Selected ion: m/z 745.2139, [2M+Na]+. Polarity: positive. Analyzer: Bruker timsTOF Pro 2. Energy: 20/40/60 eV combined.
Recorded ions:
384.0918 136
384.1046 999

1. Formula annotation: C19H17F2NO4
2. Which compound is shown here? 3-fluoro-4-[4-(4-fluorophenoxy)piperidine-1-carbonyl]benzoic acid
3. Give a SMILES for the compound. O=C(O)c1ccc(C(=O)N2CCC(Oc3ccc(F)cc3)CC2)c(F)c1
